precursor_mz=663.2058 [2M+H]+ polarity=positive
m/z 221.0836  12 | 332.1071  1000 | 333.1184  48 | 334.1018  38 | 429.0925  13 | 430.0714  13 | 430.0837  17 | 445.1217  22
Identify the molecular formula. C16H17N3O3S. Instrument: Bruker timsTOF Pro 2. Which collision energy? 20 eV. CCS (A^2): 238.7.
